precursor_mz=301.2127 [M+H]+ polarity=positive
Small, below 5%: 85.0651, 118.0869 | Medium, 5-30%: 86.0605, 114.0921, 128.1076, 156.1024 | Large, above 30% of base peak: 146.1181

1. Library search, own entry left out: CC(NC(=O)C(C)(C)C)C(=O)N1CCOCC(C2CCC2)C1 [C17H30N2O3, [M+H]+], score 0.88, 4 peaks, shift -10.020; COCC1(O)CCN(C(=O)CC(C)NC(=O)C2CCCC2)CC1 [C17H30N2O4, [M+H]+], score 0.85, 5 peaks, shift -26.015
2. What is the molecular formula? C15H28N2O4
3. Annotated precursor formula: C15H29N2O4+
4. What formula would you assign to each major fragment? 156.1024 C8H14NO2+, 146.1181 C7H16NO2+, 128.1076 C7H14NO+
5. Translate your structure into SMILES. COCCC1COCCN1C(=O)C(C)NC(=O)C(C)(C)C
6. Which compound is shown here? N-{1-[3-(2-methoxyethyl)morpholin-4-yl]-1-oxopropan-2-yl}-2,2-dimethylpropanamide
7. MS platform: Bruker timsTOF Pro 2
8. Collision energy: stepped 20/40/60 eV
9. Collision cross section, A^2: 169.6
